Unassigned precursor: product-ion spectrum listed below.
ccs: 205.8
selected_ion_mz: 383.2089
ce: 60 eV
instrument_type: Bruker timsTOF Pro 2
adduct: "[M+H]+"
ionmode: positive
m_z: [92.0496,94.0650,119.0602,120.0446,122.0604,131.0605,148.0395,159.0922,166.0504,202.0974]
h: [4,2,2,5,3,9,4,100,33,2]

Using [M+H]+, the arithmetic 383.2089 - 1.0073 gives 382.2016 Da for M.
Accurate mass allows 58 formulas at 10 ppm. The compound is C21H26N4O3 (+3.0 ppm, 11 rings plus double bonds).
The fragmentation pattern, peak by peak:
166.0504 C8H8NO3+, loss of C13H19N3
159.0922 C10H11N2+, loss of C11H16N2O3
148.0395 C8H6NO2+, loss of C13H21N3O
131.0605 C8H7N2+, loss of C13H20N2O3
120.0446 C7H6NO+, loss of C14H21N3O2
92.0496 C6H6N+, loss of C15H21N3O3
With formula C21H26N4O3, the structure that explains the spectrum is Cc1[nH]c(C(=O)NCCCc2nc3ccccc3[nH]2)c(C)c1C(=O)OC(C)C.
Exact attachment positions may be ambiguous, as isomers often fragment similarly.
